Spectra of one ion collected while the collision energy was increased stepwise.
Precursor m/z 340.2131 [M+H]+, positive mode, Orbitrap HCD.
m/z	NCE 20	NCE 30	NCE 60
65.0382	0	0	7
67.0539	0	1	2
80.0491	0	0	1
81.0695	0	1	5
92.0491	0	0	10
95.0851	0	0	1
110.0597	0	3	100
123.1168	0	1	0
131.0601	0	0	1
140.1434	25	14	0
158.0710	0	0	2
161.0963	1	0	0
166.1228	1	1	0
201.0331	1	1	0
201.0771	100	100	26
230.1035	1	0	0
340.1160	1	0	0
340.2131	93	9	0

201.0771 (C10H9N4O+) rules the low-energy spectrum, and 110.0597 (C6H8NO+) rules the high-energy one.
Q: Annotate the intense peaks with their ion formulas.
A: 201.0771 C10H9N4O+; 140.1434 C9H18N+; 110.0597 C6H8NO+; 92.0491 C6H6N+
Q: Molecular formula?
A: C19H25N5O
Q: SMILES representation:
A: CC1CCN(C(=O)Nc2cnn(Cc3ccccn3)c2)CC12CCC2
Q: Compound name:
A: 9-methyl-N-{1-[(pyridin-2-yl)methyl]-1H-pyrazol-4-yl}-6-azaspiro[3.5]nonane-6-carboxamide
